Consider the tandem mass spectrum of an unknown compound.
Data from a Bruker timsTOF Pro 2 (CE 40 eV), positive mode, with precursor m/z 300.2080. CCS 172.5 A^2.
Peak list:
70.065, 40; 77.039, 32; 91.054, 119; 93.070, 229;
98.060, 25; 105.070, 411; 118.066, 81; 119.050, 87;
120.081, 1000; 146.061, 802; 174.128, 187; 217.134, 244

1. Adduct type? [M+H]+
2. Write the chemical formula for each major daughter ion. 146.061 C9H8NO+, 120.081 C8H10N+, 105.070 C8H9+
3. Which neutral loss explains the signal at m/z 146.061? C9H18N2
4. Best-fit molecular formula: C18H25N3O
5. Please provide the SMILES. O=C(NCc1ccccc1CN1CCCC1)NC1CC=CC1
